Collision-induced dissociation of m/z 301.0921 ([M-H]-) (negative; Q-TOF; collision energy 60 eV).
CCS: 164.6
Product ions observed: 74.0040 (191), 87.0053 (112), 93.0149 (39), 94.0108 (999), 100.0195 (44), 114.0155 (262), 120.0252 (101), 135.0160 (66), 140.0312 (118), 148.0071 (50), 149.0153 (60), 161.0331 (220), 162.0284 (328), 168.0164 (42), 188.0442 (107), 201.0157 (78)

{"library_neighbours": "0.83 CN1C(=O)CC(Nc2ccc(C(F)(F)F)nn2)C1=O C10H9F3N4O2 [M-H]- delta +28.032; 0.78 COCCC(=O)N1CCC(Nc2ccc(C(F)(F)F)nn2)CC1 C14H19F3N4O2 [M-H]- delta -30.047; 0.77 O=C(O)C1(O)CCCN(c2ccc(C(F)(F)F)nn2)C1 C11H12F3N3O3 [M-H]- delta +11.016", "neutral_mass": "302.0991", "formula": "C12H13F3N4O2", "fragments": "188.0442 C7H5F3N3-; 162.0284 C5H3F3N3-; 161.0331 C6H4F3N2-; 114.0155 C5H2F2N-", "rdbe": "7", "groups": "imide; trifluoromethyl", "smiles": "CC(C)N1C(=O)CC(Nc2ccc(C(F)(F)F)nn2)C1=O"}
